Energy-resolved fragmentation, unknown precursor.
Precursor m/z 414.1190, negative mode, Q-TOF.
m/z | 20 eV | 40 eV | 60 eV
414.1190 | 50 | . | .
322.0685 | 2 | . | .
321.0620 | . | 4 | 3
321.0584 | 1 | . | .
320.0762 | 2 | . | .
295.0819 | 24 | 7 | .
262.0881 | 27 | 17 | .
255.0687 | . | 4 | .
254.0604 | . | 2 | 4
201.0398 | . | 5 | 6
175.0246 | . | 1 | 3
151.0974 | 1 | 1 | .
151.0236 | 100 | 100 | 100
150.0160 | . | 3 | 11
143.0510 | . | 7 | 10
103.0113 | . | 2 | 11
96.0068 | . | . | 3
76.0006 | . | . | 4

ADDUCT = [M-H]-
FRAGMENTS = 295.0819 C13H10F3N4O-, 262.0881 C17H12NO2-, 151.0236 C3H2F3N4-
FORMULA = C20H16F3N5O2
SMILES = c1ccccc1NC(=O)C1=C(C)Nc2nc(C(F)(F)F)nn2C1c1cccc(O)c1
